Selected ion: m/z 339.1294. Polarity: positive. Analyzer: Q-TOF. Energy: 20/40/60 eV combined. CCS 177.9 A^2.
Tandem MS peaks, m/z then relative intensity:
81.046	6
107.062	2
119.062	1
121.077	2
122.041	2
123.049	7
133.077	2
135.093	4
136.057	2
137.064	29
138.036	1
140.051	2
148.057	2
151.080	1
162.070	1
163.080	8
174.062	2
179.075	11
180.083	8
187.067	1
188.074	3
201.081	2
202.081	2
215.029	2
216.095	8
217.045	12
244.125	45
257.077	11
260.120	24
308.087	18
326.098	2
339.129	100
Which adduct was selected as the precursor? [M+H]+. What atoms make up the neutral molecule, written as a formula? C15H19FN4O2S. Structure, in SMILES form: CNS(=O)(=O)c1ccc(N2CCCC(c3ccn[nH]3)C2)c(F)c1.
